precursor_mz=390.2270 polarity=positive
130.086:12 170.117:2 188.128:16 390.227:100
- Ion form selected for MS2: [M]+
- What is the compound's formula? C22H32NO5+
- Main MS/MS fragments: 188.128 C9H18NO3+; 130.086 C6H12NO2+
- Proposed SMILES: CCOC(=O)C[N+]1(C)CCC(OC(=O)C(O)(c2ccccc2)C2CCCC2)C1
- Substance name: Sofpironium
- MS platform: Orbitrap ID-X
- Collision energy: NCE 20
